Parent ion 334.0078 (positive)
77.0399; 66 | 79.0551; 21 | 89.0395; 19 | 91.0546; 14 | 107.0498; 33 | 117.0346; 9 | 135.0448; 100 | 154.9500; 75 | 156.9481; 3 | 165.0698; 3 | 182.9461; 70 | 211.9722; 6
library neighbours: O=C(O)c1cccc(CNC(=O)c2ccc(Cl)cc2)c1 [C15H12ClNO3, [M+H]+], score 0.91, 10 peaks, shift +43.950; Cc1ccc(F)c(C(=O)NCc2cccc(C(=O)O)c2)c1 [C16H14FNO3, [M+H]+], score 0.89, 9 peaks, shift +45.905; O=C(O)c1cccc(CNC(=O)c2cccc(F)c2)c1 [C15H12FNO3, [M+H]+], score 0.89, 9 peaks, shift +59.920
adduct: [M+H]+
formula: C15H12BrNO3
fragments: 182.9461 C7H4BrO+; 154.9500 C6H4Br+; 135.0448 C8H7O2+
smiles: N(Cc1cccc(C(=O)O)c1)C(=O)c1ccccc1Br
instrument: Bruker timsTOF Pro 2
collision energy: 60 eV
ccs: 168.6
